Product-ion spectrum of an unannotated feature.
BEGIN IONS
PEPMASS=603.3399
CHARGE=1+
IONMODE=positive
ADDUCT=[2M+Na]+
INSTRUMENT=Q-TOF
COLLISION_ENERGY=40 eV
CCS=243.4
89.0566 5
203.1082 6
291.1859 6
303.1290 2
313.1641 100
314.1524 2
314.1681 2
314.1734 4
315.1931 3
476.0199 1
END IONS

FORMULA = C15H22N4O2
SMILES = CC1OCCCC1C(=O)N1CCN(c2cccnn2)CC1
